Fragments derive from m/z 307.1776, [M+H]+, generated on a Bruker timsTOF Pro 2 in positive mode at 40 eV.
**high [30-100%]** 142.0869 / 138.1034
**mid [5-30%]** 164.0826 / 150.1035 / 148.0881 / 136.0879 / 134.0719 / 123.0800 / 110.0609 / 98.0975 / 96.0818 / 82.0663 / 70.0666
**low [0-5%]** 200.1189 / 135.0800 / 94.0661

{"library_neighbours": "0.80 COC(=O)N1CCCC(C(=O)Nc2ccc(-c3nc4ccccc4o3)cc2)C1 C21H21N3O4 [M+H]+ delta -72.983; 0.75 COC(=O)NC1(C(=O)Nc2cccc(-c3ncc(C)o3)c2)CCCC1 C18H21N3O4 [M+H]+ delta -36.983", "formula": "C15H22N4O3", "smiles": "COC(=O)N1CCCC(C(=O)Nc2cccnc2N(C)C)C1"}
